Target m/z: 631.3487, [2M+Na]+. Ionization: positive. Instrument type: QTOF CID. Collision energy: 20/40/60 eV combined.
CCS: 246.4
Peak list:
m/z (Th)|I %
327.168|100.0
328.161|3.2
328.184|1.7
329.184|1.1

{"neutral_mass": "304.1787", "formula": "C17H24N2O3", "precursor_ion": "C34H48N4NaO6+"}
